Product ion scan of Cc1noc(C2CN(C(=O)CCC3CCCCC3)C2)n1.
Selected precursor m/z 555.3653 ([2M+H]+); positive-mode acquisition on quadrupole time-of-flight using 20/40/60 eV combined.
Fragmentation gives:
# 5 to 30%
105.0700 [C8H9+] 140.0815 [C6H10N3O+] 149.0973 [C10H13O+]
# over 30%
278.1868 [C15H24N3O2+]
Ion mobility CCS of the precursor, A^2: 242.1
